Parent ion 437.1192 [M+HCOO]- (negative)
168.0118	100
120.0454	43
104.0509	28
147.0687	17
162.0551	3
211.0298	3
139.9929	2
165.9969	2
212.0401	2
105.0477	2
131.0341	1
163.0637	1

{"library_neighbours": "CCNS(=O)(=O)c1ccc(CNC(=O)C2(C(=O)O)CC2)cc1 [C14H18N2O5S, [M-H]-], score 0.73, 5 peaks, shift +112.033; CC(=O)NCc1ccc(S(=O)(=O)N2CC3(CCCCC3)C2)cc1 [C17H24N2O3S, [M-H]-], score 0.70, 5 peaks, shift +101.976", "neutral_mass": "392.1206", "candidate_formulas": "C19H21FN2O4S (+1.0 ppm), C16H19F3N2O6 (+3.8 ppm), C25H16F4 (+5.6 ppm), C12H26FN2O7PS (+7.0 ppm), C16H23Cl2FN4O2 (+7.1 ppm); 161 CHNOPSFCl formulas within 10 ppm", "formula": "C19H21FN2O4S", "precursor_ion": "C20H22FN2O6S-", "fragments": "168.0118 C7H6NO2S-; 147.0687 C9H9NO-; 104.0509 C7H6N-", "smiles": "C(C)(=O)NCc1ccc(S(=O)(=O)N2CCOCC2c2cccc(F)c2)cc1", "instrument": "Bruker timsTOF Pro 2", "collision_energy": "60 eV", "ccs": "194.1"}
